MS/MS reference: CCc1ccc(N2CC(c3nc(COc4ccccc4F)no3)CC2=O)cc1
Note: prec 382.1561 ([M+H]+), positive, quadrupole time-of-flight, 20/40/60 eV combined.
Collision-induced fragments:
dominant: 134.0969 [C9H12N+] / 188.1077 / 382.1574 [C21H21FN3O3+]. intermediate: 95.0295 [C6H4F+] / 97.0452 [C6H6F+] / 125.0401 [C7H6FO+] / 132.0812 [C9H10N+] / 160.0767 / 167.0622 [C8H8FN2O+] / 186.0920 / 214.0868 / 215.1125.
CCS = 189.3
